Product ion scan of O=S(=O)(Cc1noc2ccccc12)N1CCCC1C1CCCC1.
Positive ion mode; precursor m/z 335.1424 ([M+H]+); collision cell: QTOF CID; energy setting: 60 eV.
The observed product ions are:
75.0236,44|77.0392,999|78.0340,27|79.0547,269|81.0703,434|91.0550,34|92.0264,27|93.0705,64|95.0858,52|96.0812,124|102.0342,443|104.0498,351|105.0338,121|120.0447,40|130.0402,72|132.0447,262
Collision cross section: 172.5
